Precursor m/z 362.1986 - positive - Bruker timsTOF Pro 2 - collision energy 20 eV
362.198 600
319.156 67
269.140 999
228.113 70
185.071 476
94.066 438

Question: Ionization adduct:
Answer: [M+H]+
Question: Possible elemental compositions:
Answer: C13H27F4N5S (-2.8 ppm), C21H23N5O (+2.9 ppm), C16H23F4N5 (+6.5 ppm), C15H28ClN5O3 (+9.0 ppm); 40 CHNOPSFCl formulas within 10 ppm
Question: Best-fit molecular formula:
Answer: C21H23N5O
Question: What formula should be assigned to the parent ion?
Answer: C21H24N5O+
Question: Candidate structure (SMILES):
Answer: Cc1cn(-c2ccccc2)nc1C(=O)N1CCN(Cc2cccnc2)CC1
